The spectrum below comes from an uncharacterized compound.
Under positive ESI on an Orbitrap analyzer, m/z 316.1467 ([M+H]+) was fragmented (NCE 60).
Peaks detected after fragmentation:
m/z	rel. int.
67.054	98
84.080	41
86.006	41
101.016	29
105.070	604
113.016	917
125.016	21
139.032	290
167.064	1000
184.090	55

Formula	C17H21N3OS
Smiles	Cc1cccc(CC(=O)NCC2CCCN2c2nccs2)c1
